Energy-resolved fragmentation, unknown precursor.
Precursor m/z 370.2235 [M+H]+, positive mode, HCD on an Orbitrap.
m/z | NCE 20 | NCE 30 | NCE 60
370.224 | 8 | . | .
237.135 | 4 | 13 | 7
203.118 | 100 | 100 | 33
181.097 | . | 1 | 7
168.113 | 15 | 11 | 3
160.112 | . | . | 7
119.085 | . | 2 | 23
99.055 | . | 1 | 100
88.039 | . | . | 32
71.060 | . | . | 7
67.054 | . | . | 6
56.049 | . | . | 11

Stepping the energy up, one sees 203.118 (C12H15N2O+) lose its lead to 99.055 (C4H7N2O+).
1. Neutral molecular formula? C20H27N5O2
2. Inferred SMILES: C1CN(CCNC(=O)N2CCCC(c3nc(C)no3)C2)Cc2ccccc21
